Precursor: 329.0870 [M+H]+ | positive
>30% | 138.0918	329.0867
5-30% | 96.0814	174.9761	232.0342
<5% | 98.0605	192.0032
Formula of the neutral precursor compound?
C15H15ClF2N2O2
Which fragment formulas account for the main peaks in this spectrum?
232.0342 C10H9ClF2NO+; 174.9761 C7H2ClF2O+; 138.0918 C8H12NO+; 96.0814 C6H10N+
Structure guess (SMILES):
Cc1noc(C)c1C(C)(C)NC(=O)c1ccc(Cl)c(F)c1F
Instrument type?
Bruker timsTOF Pro 2
Energy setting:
20 eV
CCS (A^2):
173.6
